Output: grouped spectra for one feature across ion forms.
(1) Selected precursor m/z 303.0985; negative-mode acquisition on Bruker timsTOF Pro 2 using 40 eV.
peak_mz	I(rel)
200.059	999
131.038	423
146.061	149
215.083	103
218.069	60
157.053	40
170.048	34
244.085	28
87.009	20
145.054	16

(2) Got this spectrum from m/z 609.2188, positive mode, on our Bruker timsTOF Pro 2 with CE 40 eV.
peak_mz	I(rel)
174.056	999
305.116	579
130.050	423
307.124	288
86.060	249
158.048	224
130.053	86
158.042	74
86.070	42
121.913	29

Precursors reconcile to 304.1058 from 303.0985 as [M-H]-; 304.1058 from 609.2188 as [2M+H]+.
{"formula": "C15H16N2O5", "fragments": "from the [M-H]- precursor, 218.069 C11H10N2O3-, 215.083 C12H11N2O2-, 200.059 C11H8N2O2-, 146.061 C9H8NO-, 131.038 C8H5NO-", "smiles": "c12ccc(OC)cc1cc(C(=O)N1CCOC(C(=O)O)C1)[nH]2"}
